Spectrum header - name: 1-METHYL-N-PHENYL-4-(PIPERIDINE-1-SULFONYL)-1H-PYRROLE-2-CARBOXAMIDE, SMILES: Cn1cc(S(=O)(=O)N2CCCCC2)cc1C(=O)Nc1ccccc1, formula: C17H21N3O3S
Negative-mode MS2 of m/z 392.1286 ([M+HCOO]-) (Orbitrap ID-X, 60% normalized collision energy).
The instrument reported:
  44.998: 3
  63.962: 30 [O2S-]
  64.970: 18 [HO2S-]
  81.021: 6
  83.991: 2
  94.029: 6
  141.996: 41 [C5H4NO2S-]
  143.004: 25 [C5H5NO2S-]
  144.012: 32 [C5H6NO2S-]
  148.043: 65 [C5H10NO2S-]
  159.023: 5 [C5H7N2O2S-]
  227.086: 100 [C10H15N2O2S-]
  271.076: 6
